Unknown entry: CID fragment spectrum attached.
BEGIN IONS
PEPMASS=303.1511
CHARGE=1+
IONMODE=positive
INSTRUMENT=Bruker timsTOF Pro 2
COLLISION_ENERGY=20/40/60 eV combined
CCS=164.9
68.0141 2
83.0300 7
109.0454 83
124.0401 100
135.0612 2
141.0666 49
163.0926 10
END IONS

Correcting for [M+H]+, the parent compound comes out at 303.1511 - 1.0073 = 302.1438 Da.
Formula: C17H19FN2O2, +2.5 ppm, RDBE 9 (one of 30 candidates at 10 ppm).
Top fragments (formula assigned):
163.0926 C11H12F+, loss of C6H8N2O2
141.0666 C6H9N2O2+, loss of C11H11F
124.0401 C6H6NO2+, loss of C11H14FN
109.0454 C7H6F+, loss of C10H14N2O2; fluorobenzyl
For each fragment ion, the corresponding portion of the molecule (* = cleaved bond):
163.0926 *C1(Cc2cccc(F)c2)CCC1
141.0666 *NC(=O)c1ncoc1CC
124.0401 *C(=O)c1ncoc1CC
109.0454 *Cc1cccc(F)c1
In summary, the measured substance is CCc1ocnc1C(=O)NC1(Cc2cccc(F)c2)CCC1, of composition C17H19FN2O2.
